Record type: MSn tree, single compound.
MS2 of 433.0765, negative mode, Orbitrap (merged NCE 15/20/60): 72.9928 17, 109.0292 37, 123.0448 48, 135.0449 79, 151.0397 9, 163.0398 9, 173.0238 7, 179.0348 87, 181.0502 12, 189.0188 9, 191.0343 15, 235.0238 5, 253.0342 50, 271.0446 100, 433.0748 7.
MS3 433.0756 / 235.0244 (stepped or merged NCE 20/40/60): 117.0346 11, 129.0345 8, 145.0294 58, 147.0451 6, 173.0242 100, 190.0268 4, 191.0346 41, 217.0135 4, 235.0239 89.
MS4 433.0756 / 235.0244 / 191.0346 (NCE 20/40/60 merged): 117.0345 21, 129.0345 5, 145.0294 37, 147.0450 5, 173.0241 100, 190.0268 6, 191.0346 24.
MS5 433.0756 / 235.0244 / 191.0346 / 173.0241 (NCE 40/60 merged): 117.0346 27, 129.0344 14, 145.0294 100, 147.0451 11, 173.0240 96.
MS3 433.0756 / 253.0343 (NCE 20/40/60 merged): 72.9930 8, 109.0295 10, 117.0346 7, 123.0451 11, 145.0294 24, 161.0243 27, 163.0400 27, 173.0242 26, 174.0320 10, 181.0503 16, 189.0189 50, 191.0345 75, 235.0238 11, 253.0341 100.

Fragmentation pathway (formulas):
C20H17O11-, minus C9H10O5 gives C11H7O6-, minus CO2 gives C10H7O4-, minus H2O gives C10H5O3-
C20H17O11-, minus C9H8O4 gives C11H9O7-
{"adduct": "[M-H]-", "formula": "C20H18O11", "name": "Fukinolic acid", "smiles": "C(c1ccc(O)c(O)c1)C(O)(C(=O)O)C(OC(=O)C=Cc1ccc(O)c(O)c1)C(=O)O", "reported_from": "Actaea racemosa, Petasites japonicus, Actaea simplex, Actaea japonica, among others"}
